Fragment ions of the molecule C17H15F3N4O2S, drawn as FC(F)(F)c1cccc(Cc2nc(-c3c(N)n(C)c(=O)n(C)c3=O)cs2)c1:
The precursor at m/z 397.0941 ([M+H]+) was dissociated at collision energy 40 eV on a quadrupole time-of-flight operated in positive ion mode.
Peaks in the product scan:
strong (>30%): 159.0422 179.0692 195.0880 212.0490 280.0539 343.1003 357.0822 397.0952
CCS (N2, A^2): 187.2
